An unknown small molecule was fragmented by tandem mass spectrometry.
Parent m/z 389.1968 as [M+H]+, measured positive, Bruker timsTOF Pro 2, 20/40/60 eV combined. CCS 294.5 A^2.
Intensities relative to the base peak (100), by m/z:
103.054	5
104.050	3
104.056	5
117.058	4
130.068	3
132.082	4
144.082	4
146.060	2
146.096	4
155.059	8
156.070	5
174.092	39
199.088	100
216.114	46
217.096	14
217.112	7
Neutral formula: C23H24N4O2. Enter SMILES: Cc1ccc(-n2nc(C(=O)NC(C)c3ccc4c(c3)CCC(=O)N4)cc2C)cc1. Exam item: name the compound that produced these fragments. 5-methyl-1-(4-methylphenyl)-N-[1-(2-oxo-1,2,3,4-tetrahydroquinolin-6-yl)ethyl]-1H-pyrazole-3-carboxamide.
